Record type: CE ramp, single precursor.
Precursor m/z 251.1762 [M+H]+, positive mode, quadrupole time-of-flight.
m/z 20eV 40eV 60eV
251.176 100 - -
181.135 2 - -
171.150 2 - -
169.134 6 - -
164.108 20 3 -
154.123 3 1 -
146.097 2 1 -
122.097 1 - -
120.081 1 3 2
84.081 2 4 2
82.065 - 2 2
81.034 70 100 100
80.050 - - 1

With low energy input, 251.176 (C14H23N2O2+) is the prominent product ion; with high energy input, 81.034 (C5H5O+) is.
Question: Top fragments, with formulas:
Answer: 164.108 C10H14NO+; 81.034 C5H5O+
Question: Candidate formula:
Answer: C14H22N2O2
Question: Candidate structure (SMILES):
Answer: CC(C)C(=O)NC1CCCN(Cc2ccco2)C1
